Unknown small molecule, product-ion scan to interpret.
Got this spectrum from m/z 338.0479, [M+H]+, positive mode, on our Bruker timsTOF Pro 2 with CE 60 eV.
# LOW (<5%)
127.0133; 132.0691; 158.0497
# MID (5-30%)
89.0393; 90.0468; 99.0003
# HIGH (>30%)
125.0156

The [M+H]+ assignment implies a neutral mass of 338.0479 - 1.0073 = 337.0406 Da.
Entry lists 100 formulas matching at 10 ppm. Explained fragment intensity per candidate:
C13H9ClF5N3 +0.3 ppm, 100%
C10H15N3O6S2 +1.2 ppm, 100%
C13H12ClN5O2S +1.8 ppm, 100%
Tie-break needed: C13H12ClN5O2S = C13H9ClF5N3 on fragment coverage. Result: C13H12ClN5O2S (+1.8 ppm, RDBE 10).
Product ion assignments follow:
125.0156 C7H6Cl+, loss of C6H7N5O2S; chlorobenzyl
90.0468 C7H6+, loss of C6H7ClN5O2S
89.0393 C7H5+, loss of C6H8ClN5O2S
Proposed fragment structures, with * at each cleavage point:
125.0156 *Cc1cccc(Cl)c1
90.0468 *Cc1cccc(*)c1
89.0393 *Cc1cccc(*)c1
Identified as CS(=O)c1nncn1Cc1nc(Cc2cccc(Cl)c2)no1 (molecular formula C13H12ClN5O2S).
